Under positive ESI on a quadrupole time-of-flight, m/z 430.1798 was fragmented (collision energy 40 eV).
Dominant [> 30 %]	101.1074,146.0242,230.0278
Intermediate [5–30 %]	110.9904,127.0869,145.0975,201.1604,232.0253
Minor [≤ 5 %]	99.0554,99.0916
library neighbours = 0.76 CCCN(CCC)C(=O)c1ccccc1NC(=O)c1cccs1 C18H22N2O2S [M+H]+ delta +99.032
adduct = [M+H]+
neutral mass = 429.1722
candidate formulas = C22H27N3O4S (+0.7 ppm), C10H24F5N9O2S (+7.3 ppm), C19H23N7O5 (-8.3 ppm); 152 CHNOPSFCl formulas within 10 ppm
formula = C22H27N3O4S
fragments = 230.0278 C12H8NO2S+; 201.1604 C10H21N2O2+; 146.0242 C8H4NO2+; 145.0975 C6H13N2O2+; 127.0869 C6H11N2O+; 110.9904 C5H3OS+; 101.1074 C5H13N2+
smiles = CC(C)COC(=O)N1CCCN(C(=O)c2ccccc2NC(=O)c2cccs2)CC1
